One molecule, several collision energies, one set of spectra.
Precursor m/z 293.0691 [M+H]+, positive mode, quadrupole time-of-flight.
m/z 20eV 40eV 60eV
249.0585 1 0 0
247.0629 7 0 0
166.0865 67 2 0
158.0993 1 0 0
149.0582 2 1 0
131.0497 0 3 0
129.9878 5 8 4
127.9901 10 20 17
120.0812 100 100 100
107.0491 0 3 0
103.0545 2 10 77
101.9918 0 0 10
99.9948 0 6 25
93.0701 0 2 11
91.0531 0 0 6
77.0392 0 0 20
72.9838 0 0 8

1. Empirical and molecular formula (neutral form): C14H13ClN2O3
2. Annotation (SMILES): O=C(NC(Cc1ccccc1)C(=O)O)c1cc(Cl)c[nH]1
